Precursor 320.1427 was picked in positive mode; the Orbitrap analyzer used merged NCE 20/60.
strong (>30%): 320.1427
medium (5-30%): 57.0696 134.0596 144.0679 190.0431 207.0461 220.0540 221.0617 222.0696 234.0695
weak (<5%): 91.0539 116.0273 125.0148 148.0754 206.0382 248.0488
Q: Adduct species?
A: [M+H]+
Q: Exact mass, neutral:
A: 319.1354
Q: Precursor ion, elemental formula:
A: C16H22N3O2S+
Q: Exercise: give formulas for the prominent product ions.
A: 234.0695 C11H12N3OS+, 222.0696 C10H12N3OS+, 220.0540 C10H10N3OS+
Q: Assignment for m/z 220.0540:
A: C10H10N3OS+
Q: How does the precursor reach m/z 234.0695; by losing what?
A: C5H10O
Q: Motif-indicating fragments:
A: 57.0696 = butyl cation
Q: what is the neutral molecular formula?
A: C16H21N3O2S
Q: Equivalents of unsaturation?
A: 8
Q: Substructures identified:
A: ketone; methoxy; thioether; benzene ring
Q: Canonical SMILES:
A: COc1ccccc1-c1nnc(SCC(=O)C(C)(C)C)n1C
